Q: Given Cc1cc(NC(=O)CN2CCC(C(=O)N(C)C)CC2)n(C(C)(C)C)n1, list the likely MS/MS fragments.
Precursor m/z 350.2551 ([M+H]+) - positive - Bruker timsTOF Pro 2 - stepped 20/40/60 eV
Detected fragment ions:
96.081:209
110.072:44
124.076:108
126.092:74
138.067:44
140.108:123
169.134:608
221.140:34
249.135:240
294.193:999
350.256:204
CCS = 193.4
